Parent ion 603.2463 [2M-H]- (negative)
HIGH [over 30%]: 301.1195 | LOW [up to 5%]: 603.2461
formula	C16H18N2O4
instrument	Bruker timsTOF Pro 2
collision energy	20 eV
ccs	231.8
